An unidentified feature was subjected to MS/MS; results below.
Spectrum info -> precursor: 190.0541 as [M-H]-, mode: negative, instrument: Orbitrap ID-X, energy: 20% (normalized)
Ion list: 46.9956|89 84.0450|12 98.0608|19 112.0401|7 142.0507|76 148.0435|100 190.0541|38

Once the [M-H]- adduct is accounted for, M = 190.0541 + 1.0073 = 191.0614 Da.
At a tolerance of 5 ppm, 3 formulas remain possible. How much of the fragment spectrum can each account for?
C7H13NO3S -1.2 ppm, 100%
C5H7F2N5O -2.6 ppm, 37%
C8H6FN5 +3.4 ppm, 0%
Annotation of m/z 46.9956 as CH3S- requires C7H13NO3S; C5H7F2N5O cannot supply it.
Highest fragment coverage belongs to C7H13NO3S, which deviates by -1.2 ppm and has RDBE 2.
The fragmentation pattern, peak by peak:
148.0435 C5H10NO2S-, loss of ketene (C2H2O)
142.0507 C6H8NO3-, loss of methanethiol (CH4S)
112.0401 C5H6NO2-, loss of C2H6OS
98.0608 C5H8NO-, loss of C2H4O2S
84.0450 C4H6NO-, loss of C3H6O2S
46.9956 CH3S-, loss of C6H9NO3
Fragments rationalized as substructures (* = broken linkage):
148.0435 *NC(CCSC)C(=O)O
142.0507 *CCC(NC(C)=O)C(=O)O
112.0401 *CC(NC(C)=O)C(*)=O
98.0608 *CCC(*)NC(C)=O
This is N-Acetyl-L-methionine (C7H13NO3S): CSCCC(NC(C)=O)C(=O)O
